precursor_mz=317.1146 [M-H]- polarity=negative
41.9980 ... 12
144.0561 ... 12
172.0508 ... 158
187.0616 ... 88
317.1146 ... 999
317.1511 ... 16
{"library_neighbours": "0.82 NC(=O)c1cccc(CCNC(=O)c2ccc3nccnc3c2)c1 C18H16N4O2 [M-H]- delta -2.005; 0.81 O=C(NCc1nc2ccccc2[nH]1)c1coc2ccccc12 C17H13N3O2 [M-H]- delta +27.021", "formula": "C17H14N6O", "fragments": "187.0616 C9H7N4O-; 172.0508 C9H6N3O-", "smiles": "c1cccc2nc(CNC(=O)c3cc(-c4ccncc4)n[nH]3)[nH]c12", "instrument": "Orbitrap ID-X", "collision_energy": "20% (normalized)"}
